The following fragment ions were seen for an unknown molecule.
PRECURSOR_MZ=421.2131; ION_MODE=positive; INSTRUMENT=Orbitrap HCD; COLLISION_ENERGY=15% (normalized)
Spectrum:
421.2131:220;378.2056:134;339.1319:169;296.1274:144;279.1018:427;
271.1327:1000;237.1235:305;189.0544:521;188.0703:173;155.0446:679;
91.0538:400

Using [M+H]+, the arithmetic 421.2131 - 1.0073 gives 420.2058 Da for M.
Candidates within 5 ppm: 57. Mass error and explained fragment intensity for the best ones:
C20H31F3N2O2S 0.0 ppm, 91%
C22H29FN2O5 -0.5 ppm, 92%
C25H28N2O4 +2.2 ppm, 100%
A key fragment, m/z 339.1319, matches C19H19N2O4+ derived from C25H28N2O4 and has no counterpart in C22H29FN2O5.
Fragment-based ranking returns C25H28N2O4; error = +2.2 ppm, RDBE = 13.
Assigned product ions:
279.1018 C18H15O3+, loss of C7H14N2O
271.1327 C17H19O3+, loss of C8H10N2O
237.1235 C12H17N2O3+, loss of C13H12O
189.0544 C11H9O3+, loss of C14H20N2O
188.0703 C11H10NO2+, loss of C14H19NO2
155.0446 C6H7N2O3+, loss of C19H22O
91.0538 C7H7+, loss of C18H22N2O4; benzyl/tropylium
Identity: 2-methylcyclopentyl 4-[2-(benzyloxy)phenyl]-6-methyl-2-oxo-1,2,3,4-tetrahydropyrimidine-5-carboxylate, C25H28N2O4, structure CC1=C(C(=O)OC2CCCC2C)C(c2ccccc2OCc2ccccc2)NC(=O)N1.
